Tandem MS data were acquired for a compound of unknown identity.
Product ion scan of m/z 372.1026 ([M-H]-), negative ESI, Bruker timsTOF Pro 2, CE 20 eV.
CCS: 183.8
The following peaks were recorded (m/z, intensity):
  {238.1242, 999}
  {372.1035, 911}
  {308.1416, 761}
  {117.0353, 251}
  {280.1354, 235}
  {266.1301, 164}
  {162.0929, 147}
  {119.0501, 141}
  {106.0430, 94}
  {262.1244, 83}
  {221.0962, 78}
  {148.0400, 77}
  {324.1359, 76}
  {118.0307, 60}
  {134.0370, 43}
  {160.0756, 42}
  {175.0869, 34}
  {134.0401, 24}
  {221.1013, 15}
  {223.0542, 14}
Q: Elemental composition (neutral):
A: C18H19N3O4S
Q: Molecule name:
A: N-(3-{1-[(1,2-benzoxazol-3-yl)methanesulfonamido]ethyl}phenyl)acetamide
Q: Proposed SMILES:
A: CC(=O)Nc1cccc(C(C)NS(=O)(=O)Cc2noc3ccccc23)c1
